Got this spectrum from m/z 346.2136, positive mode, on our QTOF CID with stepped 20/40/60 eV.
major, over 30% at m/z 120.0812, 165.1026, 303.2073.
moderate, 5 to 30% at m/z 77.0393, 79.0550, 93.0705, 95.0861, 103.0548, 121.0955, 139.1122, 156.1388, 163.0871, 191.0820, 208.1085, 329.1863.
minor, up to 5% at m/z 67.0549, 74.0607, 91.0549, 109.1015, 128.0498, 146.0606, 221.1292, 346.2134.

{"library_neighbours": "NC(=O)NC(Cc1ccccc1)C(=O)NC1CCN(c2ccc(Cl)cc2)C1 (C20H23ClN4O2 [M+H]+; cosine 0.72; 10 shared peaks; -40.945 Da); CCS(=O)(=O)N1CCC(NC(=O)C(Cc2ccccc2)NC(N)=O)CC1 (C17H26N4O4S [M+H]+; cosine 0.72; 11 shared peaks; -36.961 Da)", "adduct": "[M+H]+", "neutral_mass": "345.2052", "formula": "C19H27N3O3", "smiles": "NC(=O)NC(Cc1ccccc1)C(=O)NC1CCOC2(CCCC2)C1", "name": "2-(carbamoylamino)-N-{6-oxaspiro[4.5]decan-9-yl}-3-phenylpropanamide"}
